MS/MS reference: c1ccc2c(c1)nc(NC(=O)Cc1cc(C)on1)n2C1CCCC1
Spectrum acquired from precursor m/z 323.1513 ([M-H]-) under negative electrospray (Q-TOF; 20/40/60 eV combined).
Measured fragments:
82.0289 20 C4H4NO-
96.0457 20 C5H6NO-
122.0232 9 C6H4NO2-
132.0564 100 C7H6N3-
200.1200 56 C12H14N3-
213.0789 3 C11H9N4O-
255.0887 9 C13H11N4O2-
281.1403 18 C16H17N4O-
281.1494 3
323.1511 98 C18H19N4O2-
